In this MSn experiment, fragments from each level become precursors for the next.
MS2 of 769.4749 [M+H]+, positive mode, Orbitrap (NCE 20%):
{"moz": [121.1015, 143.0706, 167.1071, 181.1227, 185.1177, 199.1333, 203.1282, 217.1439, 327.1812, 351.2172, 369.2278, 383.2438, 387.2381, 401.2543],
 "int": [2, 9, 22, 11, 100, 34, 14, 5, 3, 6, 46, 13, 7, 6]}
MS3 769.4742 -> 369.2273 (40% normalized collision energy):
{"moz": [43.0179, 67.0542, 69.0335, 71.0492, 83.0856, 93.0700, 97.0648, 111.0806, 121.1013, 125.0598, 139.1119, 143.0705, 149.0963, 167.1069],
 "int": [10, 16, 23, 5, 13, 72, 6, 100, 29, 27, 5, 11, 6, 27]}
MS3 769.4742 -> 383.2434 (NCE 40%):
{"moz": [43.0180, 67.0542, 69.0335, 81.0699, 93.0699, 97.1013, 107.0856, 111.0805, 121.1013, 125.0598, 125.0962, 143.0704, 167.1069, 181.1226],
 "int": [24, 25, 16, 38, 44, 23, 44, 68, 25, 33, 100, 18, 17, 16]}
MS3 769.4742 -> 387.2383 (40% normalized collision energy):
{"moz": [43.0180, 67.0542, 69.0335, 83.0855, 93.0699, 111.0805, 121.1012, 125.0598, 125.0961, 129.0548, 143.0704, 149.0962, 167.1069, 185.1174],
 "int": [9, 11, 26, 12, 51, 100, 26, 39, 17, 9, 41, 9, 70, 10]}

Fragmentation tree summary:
C41H69O13+ -(C21H36O7)-> C20H33O6+
C41H69O13+ -(C20H34O7)-> C21H35O6+
C41H69O13+ -(C21H34O6)-> C20H35O7+
formula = C41H68O13
smiles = CCC(O)CC1CCC(C(C)C(=O)OC(C)CC2CCC(C(C)C(=O)OC(C)CC3CCC(C(C)C(=O)OC(C)CC4CCC(C(C)C(=O)O)O4)O3)O2)O1
